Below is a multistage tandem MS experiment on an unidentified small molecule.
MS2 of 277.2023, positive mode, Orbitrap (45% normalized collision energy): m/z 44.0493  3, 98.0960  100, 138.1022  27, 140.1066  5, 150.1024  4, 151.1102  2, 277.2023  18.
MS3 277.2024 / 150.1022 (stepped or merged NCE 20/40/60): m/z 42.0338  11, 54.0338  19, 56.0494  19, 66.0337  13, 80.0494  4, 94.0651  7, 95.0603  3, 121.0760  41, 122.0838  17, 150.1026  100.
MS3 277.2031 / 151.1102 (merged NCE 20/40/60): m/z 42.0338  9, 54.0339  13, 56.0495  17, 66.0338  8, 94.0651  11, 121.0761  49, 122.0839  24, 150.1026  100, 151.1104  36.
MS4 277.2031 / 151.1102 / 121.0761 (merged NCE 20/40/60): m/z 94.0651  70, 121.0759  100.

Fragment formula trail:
C15H25N4O+, minus C7H13NO gives C8H12N3+
C15H25N4O+, minus C7H12NO gives C8H13N3+, minus CH4N gives C7H9N2+
Adduct: [M+H]+
Formula: C15H24N4O
Name: 1-(4-{[(2-ethyl-6-methylpyrimidin-4-yl)amino]methyl}piperidin-1-yl)ethan-1-one
Smiles: c1(CC)nc(C)cc(NCC2CCN(C(C)=O)CC2)n1
